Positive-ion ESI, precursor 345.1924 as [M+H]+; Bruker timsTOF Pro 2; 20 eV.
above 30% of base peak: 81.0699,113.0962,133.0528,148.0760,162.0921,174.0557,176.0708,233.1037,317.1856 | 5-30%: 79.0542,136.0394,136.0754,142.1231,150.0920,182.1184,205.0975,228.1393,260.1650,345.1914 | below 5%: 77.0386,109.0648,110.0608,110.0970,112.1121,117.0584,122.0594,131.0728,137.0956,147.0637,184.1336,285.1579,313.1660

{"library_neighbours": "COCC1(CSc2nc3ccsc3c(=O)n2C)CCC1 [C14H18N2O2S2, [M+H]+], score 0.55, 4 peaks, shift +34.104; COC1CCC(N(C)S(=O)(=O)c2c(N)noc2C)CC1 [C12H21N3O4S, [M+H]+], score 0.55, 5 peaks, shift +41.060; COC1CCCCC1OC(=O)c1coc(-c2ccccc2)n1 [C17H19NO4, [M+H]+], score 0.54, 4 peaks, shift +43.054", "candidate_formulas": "C18H24N4O3 (+0.8 ppm), C16H29N2O4P (-4.0 ppm), C13H22F2N8O (-9.7 ppm); 44 CHNOPSFCl formulas within 10 ppm", "formula": "C18H24N4O3", "smiles": "N(C)(C(=O)c1cn(-c2ccc(OC)cc2)nn1)C1CCC(OC)CC1"}
